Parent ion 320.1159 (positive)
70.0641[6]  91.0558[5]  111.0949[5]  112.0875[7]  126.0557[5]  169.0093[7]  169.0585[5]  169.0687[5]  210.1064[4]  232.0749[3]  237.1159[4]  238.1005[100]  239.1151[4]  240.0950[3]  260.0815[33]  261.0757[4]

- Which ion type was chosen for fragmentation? [M+Na]+
- What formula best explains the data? C12H19N5O2S
- Proposed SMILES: CC(Sc1nnc(C(C)C)n1C1CC1)C(=O)NC(N)=O
- MS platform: Bruker timsTOF Pro 2
- Which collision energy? stepped 20/40/60 eV
- CCS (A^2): 173.1
